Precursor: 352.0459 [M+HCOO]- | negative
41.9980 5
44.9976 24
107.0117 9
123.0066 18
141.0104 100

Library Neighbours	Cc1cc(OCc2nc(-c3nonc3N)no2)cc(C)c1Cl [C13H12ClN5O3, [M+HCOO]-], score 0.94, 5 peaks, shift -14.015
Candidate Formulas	C9H10F5NO5 (-0.7 ppm), C12H10ClN5O3 (+1.6 ppm), C12H18ClNO2S2 (+3.1 ppm), C10H6FN7O4 (+3.8 ppm); 35 CHNOPSFCl formulas within 5 ppm
Formula	C12H10ClN5O3
Groups	benzene ring, aryl chloride
Smiles	o1nc(N)c(-c2noc(COc3ccc(Cl)cc3C)n2)n1
Instrument	Orbitrap ID-X
Collision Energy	NCE 60
